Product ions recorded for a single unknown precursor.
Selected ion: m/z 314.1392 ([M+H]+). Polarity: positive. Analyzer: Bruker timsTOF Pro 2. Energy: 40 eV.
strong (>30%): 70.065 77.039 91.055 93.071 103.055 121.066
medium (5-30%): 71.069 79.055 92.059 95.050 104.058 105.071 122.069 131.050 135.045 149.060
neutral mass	313.1314
precursor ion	C18H20NO4+
fragments	121.066 C8H9O+, 103.055 C8H7+, 93.071 C7H9+, 91.055 C7H7+, 70.065 C4H8N+
diagnostic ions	91.055 = benzyl/tropylium, 77.039 = phenyl, 70.065 = pyrrolinium (proline/pyrrolidine immonium)
formula	C18H19NO4
rdbe	10
groups	carboxylic acid; amide; benzene ring; pyrrolidine; furan
smiles	O=C(O)c1ccc(CCC(=O)N2CCCC2c2ccco2)cc1
